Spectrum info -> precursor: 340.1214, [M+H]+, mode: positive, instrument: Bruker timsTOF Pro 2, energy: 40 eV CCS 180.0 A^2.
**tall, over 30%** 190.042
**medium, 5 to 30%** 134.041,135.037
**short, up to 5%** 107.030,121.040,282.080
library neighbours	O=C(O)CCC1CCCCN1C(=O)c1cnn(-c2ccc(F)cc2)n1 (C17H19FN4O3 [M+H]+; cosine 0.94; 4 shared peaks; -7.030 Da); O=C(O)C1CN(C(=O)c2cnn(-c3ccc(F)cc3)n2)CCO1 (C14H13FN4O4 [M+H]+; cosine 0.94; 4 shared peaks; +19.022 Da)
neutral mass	339.1132
candidate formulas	C14H23F2NO2S2 (+0.9 ppm), C17H14FN5O2 (+2.9 ppm), C13H20ClF2N3O3 (-5.9 ppm); 66 CHNOPSFCl formulas within 10 ppm
formula	C17H14FN5O2
fragments	190.042 C9H5FN3O+
smiles	CC1CN(C(=O)c2cnn(-c3ccc(F)cc3)n2)c2cccnc2O1
name	2-(4-fluorophenyl)-4-{3-methyl-1H,2H,3H-pyrido[2,3-b][1,4]oxazine-1-carbonyl}-2H-1,2,3-triazole
